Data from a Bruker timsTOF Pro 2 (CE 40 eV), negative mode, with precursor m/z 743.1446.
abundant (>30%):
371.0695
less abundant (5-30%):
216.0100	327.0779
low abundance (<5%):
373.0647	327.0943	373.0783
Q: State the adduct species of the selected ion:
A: [2M-H]-
Q: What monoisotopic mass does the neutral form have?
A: 372.0755
Q: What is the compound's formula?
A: C16H15F3N2O3S
Q: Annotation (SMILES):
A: c1(C(F)(F)F)ccc2c(C)c(C(=O)N3CCCC(C(=O)O)C3)sc2n1
